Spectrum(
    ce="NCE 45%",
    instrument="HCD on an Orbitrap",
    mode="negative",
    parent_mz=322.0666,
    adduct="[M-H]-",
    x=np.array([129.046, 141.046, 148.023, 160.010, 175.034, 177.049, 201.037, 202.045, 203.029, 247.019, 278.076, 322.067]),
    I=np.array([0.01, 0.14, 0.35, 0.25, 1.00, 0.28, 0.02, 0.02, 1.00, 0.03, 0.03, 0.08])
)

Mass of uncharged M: 323.0728. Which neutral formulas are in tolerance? C12H16F3N3S2 (+0.3 ppm), C9H21Cl2FN3O2P (+1.9 ppm), C9H17F3NO6P (-2.1 ppm), C15H7F2N7 (+2.4 ppm), C17H13N3O2S (+3.2 ppm); 37 CHNOPSFCl formulas within 5 ppm. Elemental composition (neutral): C17H13N3O2S. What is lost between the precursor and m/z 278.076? CO2. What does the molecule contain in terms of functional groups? benzene ring; pyridine; thiophene; pyrimidine. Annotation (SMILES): Cc1cc(C)c2c(n1)sc1c(=O)n(-c3ccccc3)c(=O)[nH]c12.
